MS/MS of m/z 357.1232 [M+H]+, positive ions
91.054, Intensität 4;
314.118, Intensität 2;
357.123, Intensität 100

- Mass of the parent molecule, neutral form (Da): 356.1161
- Which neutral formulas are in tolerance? C22H16N2O3 (-0.5 ppm), C17H16F4N2O2 (+3.2 ppm), C11H18F6N2O4 (-3.2 ppm), C22H19ClF2 (+4.5 ppm); 49 CHNOPSFCl formulas within 5 ppm
- Empirical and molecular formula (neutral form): C22H16N2O3
- State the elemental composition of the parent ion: C22H17N2O3+
- Is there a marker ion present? 91.054 = benzyl/tropylium
- Elucidated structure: c1(C(=O)OCc2ccccc2)cccc(-c2nnc(-c3ccccc3)o2)c1
- MS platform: Orbitrap ID-X
- Energy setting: NCE 20
